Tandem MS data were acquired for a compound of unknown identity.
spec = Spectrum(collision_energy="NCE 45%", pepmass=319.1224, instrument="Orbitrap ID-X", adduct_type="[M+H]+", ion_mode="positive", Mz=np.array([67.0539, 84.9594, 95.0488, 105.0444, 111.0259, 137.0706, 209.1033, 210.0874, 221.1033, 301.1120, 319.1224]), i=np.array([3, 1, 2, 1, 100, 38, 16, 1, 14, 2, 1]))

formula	C15H18N4O2S
smiles	O=C(NCCc1cccs1)c1cc(N2CCOCC2)ncn1
